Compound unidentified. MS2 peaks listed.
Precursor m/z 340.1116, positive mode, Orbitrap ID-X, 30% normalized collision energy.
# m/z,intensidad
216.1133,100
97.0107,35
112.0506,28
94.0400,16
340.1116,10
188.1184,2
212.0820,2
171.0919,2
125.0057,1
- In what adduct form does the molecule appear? [M+H]+
- What's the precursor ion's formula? C18H18N3O2S+
- Any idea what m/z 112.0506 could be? C4H6N3O+
- Anyone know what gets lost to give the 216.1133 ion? C6H4OS
- Assigned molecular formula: C18H17N3O2S
- Structure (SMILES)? o1cnc(C2CN(C(=O)Cc3ccsc3)CC2c2ccccc2)n1
